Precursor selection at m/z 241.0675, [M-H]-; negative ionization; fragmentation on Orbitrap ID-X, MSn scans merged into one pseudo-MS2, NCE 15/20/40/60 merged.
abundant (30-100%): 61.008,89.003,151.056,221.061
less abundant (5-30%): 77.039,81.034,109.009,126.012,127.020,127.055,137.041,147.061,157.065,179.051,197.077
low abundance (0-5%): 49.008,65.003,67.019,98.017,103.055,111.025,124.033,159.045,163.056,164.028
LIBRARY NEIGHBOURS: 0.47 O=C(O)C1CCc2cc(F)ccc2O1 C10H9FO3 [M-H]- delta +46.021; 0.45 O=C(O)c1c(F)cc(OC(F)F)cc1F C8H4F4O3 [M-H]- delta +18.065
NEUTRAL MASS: 242.0755
CANDIDATE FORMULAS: C7H13ClF2N4O (+0.7 ppm), C8H11FN6S (-0.9 ppm), C10H14F4S (-1.9 ppm), C12H12F2O3 (-2.8 ppm), C7H18N2O3S2 (-4.6 ppm); 12 CHNOPSFCl formulas within 5 ppm
FORMULA: C12H12F2O3
SMILES: c1(F)ccc(C2(C(=O)O)CCOCC2)c(F)c1
NAME: 4-(2,4-difluorophenyl)oxane-4-carboxylic acid
